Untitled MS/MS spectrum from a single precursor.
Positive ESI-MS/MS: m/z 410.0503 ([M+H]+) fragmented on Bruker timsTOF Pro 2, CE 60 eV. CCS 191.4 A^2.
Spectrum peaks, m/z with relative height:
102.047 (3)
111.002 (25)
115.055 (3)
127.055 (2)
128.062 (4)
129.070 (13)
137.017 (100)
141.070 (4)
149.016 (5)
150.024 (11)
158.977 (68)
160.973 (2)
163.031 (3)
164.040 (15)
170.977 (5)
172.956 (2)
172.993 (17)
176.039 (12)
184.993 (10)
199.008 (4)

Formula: C18H17Cl2N3O2S
Name: 4-(2,4-dichlorophenyl)-N-({imidazo[2,1-b][1,3]thiazol-6-yl}methyl)oxane-4-carboxamide
Smiles: O=C(NCc1cn2ccsc2n1)C1(c2ccc(Cl)cc2Cl)CCOCC1
